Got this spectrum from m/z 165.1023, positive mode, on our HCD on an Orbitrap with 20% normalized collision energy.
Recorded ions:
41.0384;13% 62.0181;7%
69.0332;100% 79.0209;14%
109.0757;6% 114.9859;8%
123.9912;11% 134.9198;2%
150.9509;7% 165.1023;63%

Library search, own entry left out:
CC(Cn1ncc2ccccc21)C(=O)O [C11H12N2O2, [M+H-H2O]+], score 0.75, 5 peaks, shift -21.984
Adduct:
[M+H-H2O]+
Which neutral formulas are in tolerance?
C9H14N2O2 (+0.3 ppm)
Based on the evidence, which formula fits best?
C9H14N2O2
What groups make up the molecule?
carboxylic acid; pyrazole
What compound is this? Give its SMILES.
Cc1cc(C)n(CC(C)C(=O)O)n1
